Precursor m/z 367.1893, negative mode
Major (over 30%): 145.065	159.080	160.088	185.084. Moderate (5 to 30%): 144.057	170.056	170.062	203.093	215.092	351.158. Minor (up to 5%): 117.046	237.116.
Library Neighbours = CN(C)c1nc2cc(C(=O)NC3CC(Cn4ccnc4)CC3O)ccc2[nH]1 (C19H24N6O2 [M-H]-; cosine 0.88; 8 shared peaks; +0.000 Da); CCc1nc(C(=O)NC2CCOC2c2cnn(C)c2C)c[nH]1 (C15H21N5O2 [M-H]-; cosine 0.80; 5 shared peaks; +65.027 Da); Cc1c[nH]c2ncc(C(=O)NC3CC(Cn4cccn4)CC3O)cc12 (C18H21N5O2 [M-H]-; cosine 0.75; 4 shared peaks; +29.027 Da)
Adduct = [M-H]-
Candidate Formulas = C19H24N6O2 (+1.4 ppm), C21H30F2OS (-5.3 ppm), C11H29ClN10S (-5.5 ppm), C15H30ClFN4O3 (-6.7 ppm); 54 CHNOPSFCl formulas within 10 ppm
Formula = C19H24N6O2
Smiles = CN(C)c1nc2cc(C(=O)NC3CC(Cn4cccn4)CC3O)ccc2[nH]1
Instrument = Bruker timsTOF Pro 2
Collision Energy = 60 eV
Ccs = 202.3
